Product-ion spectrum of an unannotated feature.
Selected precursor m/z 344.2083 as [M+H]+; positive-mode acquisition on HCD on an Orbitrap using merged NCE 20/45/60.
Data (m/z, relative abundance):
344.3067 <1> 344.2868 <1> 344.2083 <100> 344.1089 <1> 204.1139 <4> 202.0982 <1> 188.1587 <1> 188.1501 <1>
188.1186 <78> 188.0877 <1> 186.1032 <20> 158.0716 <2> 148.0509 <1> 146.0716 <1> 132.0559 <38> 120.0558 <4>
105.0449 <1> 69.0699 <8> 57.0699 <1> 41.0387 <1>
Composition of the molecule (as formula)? C18H25N5O2
Which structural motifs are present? amide, aniline nitrogen, pyridine, piperidine
Name: N-BUTYL-N-METHYL-3-[2-(PIPERIDIN-1-YL)PYRIDIN-4-YL]-1,2,4-OXADIAZOLE-5-CARBOXAMIDE
Best-matching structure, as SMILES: CCCCN(C)C(=O)c1nc(-c2ccnc(N3CCCCC3)c2)no1
